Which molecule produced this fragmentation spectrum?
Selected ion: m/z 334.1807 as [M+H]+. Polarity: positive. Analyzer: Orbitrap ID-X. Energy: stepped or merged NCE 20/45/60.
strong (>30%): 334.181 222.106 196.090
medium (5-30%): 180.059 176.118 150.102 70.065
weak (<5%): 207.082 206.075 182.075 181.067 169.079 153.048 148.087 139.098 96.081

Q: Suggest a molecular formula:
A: C15H23N7S
Q: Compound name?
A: 4-ethyl-2-(methylsulfanyl)-6-{4-[2-(2H-1,2,3-triazol-2-yl)ethyl]piperazin-1-yl}pyrimidine
Q: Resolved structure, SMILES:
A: CCc1cc(N2CCN(CCn3nccn3)CC2)nc(SC)n1
